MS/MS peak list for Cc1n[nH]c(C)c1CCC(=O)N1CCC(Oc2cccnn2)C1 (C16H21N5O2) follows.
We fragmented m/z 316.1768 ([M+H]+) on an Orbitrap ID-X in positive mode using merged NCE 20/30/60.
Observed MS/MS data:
<peaks>
55.0177  14
68.0492  3
70.0650  100
97.0396  11
97.0759  20
109.0759  64
121.0759  2
149.0710  5
151.0866  81
166.0975  5
189.1026  2
220.1446  39
316.1768  46
</peaks>
